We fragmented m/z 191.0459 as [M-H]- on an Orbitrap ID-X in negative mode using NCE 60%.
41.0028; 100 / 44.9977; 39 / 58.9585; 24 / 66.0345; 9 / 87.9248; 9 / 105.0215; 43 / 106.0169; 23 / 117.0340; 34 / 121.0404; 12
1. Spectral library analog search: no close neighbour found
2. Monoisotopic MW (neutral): 192.0535
3. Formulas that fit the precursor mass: C7H10F2N2S (-0.5 ppm), C9H8N2O3 (-1.6 ppm)
4. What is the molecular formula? C9H8N2O3
5. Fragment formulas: 66.0345 C4H4N-, 44.9977 CHO2-
6. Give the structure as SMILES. Cn1cc(-c2ccoc2C(=O)O)cn1
